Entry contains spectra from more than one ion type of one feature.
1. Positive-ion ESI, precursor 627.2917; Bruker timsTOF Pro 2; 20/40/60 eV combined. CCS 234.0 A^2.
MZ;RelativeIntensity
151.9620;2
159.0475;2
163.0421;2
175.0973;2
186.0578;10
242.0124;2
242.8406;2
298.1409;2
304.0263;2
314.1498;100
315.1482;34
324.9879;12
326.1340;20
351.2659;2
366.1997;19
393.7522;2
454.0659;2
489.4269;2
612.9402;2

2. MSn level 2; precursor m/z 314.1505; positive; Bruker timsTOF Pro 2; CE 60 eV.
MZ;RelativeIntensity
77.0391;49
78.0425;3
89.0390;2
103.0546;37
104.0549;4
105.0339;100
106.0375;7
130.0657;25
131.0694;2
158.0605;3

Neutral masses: 313.1422 from 627.2917 as [2M+H]+; 313.1432 from 314.1505 as [M+H]+.
{"formula": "C17H19N3O3", "fragments": "from the [M+H]+ precursor, 130.0657 C9H8N+; 77.0391 C6H5+", "smiles": "Cc1nc(C(=O)N2CC(C)C(C(N)=O)C2)c(-c2ccccc2)o1", "name": "(3S,4S)-4-methyl-1-(2-methyl-5-phenyl-1,3-oxazole-4-carbonyl)pyrrolidine-3-carboxamide"}
